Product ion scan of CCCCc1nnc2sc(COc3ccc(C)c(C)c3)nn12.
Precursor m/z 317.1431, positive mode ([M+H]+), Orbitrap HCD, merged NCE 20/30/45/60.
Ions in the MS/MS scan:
|ProductMz|intensity|Ion|
|:-:|:-:|:-:|
|110.071|17||
|114.012|17||
|125.005|88||
|127.020|58||
|154.031|20|C5H6N4S+|
|160.076|12||
|196.078|87|C8H12N4S+|
|317.143|100|C16H21N4OS+|
